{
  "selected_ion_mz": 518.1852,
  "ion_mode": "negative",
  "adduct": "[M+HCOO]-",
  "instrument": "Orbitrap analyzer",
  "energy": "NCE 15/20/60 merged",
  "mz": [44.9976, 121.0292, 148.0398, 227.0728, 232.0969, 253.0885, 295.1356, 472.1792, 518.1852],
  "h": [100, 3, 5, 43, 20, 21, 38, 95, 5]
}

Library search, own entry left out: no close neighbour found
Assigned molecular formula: C26H24FN5O3
Formula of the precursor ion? C27H25FN5O5-
For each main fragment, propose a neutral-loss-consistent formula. 472.1792 C26H23FN5O3-; 232.0969 C13H14NO3-; 44.9976 CHO2-
What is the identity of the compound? N-[(2H-1,3-BENZODIOXOL-5-YL)METHYL]-1-[2-(4-FLUOROPHENYL)PYRAZOLO[1,5-A]PYRAZIN-4-YL]PIPERIDINE-3-CARBOXAMIDE
Propose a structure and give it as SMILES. O=C(NCc1ccc2c(c1)OCO2)C1CCCN(c2nccn3nc(-c4ccc(F)cc4)cc23)C1
